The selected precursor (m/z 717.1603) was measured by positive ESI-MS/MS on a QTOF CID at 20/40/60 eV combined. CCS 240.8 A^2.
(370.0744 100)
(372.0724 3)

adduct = [2M+Na]+
neutral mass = 347.0852
formula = C15H14FN5O2S
